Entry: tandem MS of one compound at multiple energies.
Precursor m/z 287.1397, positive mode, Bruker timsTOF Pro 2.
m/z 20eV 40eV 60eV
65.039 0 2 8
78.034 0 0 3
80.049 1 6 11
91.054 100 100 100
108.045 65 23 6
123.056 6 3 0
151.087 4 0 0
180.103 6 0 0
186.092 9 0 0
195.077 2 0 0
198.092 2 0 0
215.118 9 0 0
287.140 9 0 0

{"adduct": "[M+H-CH3OH]+", "fragments": "108.045 C6H6NO+, 91.054 C7H7+, 80.049 C5H6N+", "formula": "C17H22N2O4", "smiles": "CC1(C)Cc2cccc(OCC(=O)N3CCC(C(N)=O)C3)c2O1", "name": "1-{2-[(2,2-dimethyl-2,3-dihydro-1-benzofuran-7-yl)oxy]acetyl}pyrrolidine-3-carboxamide"}
